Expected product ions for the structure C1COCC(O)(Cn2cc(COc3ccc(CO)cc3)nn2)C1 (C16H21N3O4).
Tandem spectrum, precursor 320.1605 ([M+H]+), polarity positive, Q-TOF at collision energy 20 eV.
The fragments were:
320.1609:898 302.1502:255 290.1491:92 214.1186:432 196.1076:85 168.1033:210 161.0597:31 107.0501:158 101.0605:999 97.0659:347 87.0445:101 85.0650:55 84.0449:238 83.0491:41 79.0547:63 68.0499:664
CCS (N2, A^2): 177.9
